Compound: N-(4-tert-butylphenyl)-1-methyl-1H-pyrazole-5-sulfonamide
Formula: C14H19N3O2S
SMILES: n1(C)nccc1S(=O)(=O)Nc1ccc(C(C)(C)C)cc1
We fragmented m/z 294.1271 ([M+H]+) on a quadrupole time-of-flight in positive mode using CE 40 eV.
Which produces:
# tall, > 30 %
148.1123 [C10H14N+],108.0811,133.0880 [C9H11N+],134.0966 [C9H12N+],200.1186,132.0813 [C9H10N+],120.0816,91.0547
# medium, 5–30 %
131.0856 [C10H11+],121.1019 [C9H13+],106.0657,118.0653
